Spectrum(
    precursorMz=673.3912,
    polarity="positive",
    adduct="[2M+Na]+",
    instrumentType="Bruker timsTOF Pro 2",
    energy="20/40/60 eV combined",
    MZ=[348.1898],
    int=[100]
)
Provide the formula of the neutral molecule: C16H27N3O4
